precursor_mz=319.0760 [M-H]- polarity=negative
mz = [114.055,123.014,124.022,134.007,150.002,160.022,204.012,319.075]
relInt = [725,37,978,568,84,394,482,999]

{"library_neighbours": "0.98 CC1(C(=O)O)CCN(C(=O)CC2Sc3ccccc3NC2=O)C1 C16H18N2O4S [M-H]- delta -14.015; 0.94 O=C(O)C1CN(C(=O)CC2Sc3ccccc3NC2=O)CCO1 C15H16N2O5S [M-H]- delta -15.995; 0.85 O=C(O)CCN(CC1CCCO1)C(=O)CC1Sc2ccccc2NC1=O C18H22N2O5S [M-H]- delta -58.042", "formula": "C15H16N2O4S", "precursor_ion": "C15H15N2O4S-", "fragments": "134.007 C7H4NS-, 124.022 C6H6NS-, 114.055 C5H8NO2-", "smiles": "O=C(O)C1CCN(C(=O)CC2Sc3ccccc3NC2=O)C1", "name": "1-[2-(3-oxo-3,4-dihydro-2H-1,4-benzothiazin-2-yl)acetyl]pyrrolidine-3-carboxylic acid", "instrument": "Bruker timsTOF Pro 2", "collision_energy": "20/40/60 eV combined", "ccs": "232.9"}
